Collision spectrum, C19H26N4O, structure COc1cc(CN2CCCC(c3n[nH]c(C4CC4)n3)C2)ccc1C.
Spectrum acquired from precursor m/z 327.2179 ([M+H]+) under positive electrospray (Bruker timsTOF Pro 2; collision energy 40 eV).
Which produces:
77.039 2 C6H5+
79.055 3 C6H7+
91.055 3 C7H7+
103.055 4 C8H7+
105.071 9 C8H9+
120.058 6 C6H6N3+
135.081 100 C9H11O+
191.130 5 C10H15N4+
193.145 3 C10H17N4+
